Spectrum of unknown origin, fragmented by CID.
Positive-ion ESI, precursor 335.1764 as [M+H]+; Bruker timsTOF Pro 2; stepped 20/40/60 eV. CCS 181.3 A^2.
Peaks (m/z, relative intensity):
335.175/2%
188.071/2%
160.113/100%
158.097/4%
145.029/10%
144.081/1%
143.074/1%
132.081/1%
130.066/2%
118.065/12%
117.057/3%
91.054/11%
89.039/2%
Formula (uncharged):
C21H22N2O2
Which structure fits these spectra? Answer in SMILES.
CN(Cc1ccccc1N1CCCC1)C(=O)c1cc2ccccc2o1
